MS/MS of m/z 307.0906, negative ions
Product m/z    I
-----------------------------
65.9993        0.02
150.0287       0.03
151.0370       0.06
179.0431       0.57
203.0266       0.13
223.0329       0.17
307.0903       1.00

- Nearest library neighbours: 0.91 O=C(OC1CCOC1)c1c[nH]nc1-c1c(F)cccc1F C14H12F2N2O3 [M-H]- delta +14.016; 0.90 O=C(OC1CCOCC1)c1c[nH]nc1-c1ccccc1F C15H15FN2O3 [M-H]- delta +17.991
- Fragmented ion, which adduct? [M-H]-
- Determine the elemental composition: C15H14F2N2O3
- Precursor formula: C15H13F2N2O3-
- Annotated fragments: 223.0329 C10H5F2N2O2-; 203.0266 C10H4FN2O2-; 179.0431 C9H5F2N2-
- Exam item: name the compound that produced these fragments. oxan-4-yl 3-(2,6-difluorophenyl)-1H-pyrazole-4-carboxylate
- Structure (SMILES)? O=C(OC1CCOCC1)c1c[nH]nc1-c1c(F)cccc1F
- Instrument: Bruker timsTOF Pro 2
- Collision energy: stepped 20/40/60 eV
- CCS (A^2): 167.4
